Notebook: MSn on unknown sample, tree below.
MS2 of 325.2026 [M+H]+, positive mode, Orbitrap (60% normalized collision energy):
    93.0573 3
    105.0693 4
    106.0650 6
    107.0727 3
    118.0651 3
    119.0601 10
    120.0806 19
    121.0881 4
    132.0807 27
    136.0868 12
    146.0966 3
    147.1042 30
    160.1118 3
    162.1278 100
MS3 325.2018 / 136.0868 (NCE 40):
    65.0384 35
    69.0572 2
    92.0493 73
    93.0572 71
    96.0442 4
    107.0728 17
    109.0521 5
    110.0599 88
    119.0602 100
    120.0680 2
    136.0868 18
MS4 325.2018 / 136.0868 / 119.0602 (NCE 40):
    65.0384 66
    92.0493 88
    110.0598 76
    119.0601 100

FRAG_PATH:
C19H25N4O+, minus C12H15NO gives C7H10N3+, minus H3N gives C7H7N2+
Formula	C19H24N4O
Smiles	CCC(Nc1ccc(C)cc1C)C(=O)NN=Cc1cccc(C)n1
Name	2-(2,4-dimethylanilino)-N'-[(6-methyl-2-pyridinyl)methylene]butanohydrazide
